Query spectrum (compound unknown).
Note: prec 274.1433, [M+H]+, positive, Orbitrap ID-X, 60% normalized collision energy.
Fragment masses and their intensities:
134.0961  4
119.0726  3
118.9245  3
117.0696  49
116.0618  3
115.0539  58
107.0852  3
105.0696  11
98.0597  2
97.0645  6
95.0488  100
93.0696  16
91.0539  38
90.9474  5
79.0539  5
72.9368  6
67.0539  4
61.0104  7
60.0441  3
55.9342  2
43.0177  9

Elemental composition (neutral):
C16H19NO3
Predicted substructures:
amide; alcohol; benzene ring; furan
Structure, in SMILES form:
Cc1ccc(CC(=O)NC(CO)c2ccccc2C)o1
